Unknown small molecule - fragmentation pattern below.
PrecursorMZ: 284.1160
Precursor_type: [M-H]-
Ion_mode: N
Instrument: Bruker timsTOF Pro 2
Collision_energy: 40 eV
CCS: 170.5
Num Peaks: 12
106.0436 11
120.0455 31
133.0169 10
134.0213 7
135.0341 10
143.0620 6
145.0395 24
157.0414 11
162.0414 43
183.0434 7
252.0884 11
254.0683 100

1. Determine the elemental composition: C14H15N5O2
2. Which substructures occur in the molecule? methoxy; aniline nitrogen; benzene ring; pyrazole; pyrimidine
3. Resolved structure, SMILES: COc1ccccc1CN(C)c1nc(=O)c2cn[nH]c2[nH]1
